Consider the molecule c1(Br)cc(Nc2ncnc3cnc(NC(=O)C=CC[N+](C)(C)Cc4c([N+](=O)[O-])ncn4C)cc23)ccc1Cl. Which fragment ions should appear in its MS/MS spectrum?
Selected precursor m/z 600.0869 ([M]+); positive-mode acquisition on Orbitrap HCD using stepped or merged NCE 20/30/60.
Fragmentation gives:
55.0415 | 0.22; 58.0286 | 0.27; 58.0648 | 0.16; 82.0648 | 0.16; 109.0394 | 0.14; 112.0752 | 0.76; 138.1022 | 0.33; 140.0450 | 1.00; 171.0668 | 0.18; 183.0666 | 0.28; 198.0776 | 0.26; 415.9912 | 0.86
